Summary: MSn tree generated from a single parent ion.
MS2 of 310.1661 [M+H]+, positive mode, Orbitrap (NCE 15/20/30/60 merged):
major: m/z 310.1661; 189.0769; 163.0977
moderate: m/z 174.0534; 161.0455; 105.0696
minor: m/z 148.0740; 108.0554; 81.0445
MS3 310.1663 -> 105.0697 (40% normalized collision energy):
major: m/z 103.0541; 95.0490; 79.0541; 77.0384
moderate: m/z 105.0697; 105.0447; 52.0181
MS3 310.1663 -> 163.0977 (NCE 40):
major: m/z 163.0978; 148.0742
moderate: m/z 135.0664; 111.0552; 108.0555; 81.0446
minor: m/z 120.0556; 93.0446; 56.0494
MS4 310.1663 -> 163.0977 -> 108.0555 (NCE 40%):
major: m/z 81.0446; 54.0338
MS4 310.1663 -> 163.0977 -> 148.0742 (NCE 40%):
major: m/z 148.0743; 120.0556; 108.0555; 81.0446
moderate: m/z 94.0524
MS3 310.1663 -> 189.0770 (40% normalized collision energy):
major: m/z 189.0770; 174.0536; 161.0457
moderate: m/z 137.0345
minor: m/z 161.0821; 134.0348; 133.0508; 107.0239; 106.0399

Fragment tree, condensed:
C17H20N5O+ -(C9H11N5O)-> C8H9+
C17H20N5O+ -(C9H9NO)-> C8H11N4+ -(C3H5N)-> C5H6N3+
C17H20N5O+ -(C9H9NO)-> C8H11N4+ -(CH3)-> C7H8N4+
C17H20N5O+ -(C8H11N)-> C9H9N4O+
- What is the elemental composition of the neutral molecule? C17H19N5O
- Tentative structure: CCc1nc2c(NC(=O)NCCc3ccccc3)cccn2n1
- Name: 3-{2-ETHYL-[1,2,4]TRIAZOLO[1,5-A]PYRIDIN-8-YL}-1-(2-PHENYLETHYL)UREA
